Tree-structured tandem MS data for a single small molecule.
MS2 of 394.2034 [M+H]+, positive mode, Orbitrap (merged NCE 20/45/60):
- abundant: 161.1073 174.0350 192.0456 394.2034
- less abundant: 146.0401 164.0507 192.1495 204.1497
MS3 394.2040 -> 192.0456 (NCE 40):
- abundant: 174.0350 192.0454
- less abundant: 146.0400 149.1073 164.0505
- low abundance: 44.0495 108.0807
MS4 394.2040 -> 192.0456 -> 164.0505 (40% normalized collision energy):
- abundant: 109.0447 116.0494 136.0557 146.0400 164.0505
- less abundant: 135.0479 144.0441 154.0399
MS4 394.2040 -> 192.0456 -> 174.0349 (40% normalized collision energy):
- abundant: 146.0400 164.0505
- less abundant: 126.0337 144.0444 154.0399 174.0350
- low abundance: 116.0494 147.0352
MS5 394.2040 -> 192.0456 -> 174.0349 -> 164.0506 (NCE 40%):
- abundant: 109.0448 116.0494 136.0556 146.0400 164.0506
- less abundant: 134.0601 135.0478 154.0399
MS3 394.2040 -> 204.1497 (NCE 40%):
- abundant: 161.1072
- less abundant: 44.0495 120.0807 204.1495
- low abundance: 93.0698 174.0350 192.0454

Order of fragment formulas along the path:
C22H25FN5O+ -(C9H19FN4)-> C13H6NO+ -(CO)-> C12H6N+
C22H25FN5O+ -(C9H19FN4)-> C13H6NO+ -(H2O)-> C13H4N+
C22H25FN5O+ -(C10H7FN2O)-> C12H18N3+
Which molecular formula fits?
C22H24FN5O
Annotation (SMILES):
Cc1nc(C2CCN(C(=O)c3cc(F)cc4cccnc34)CC2)c2n1CCNC2
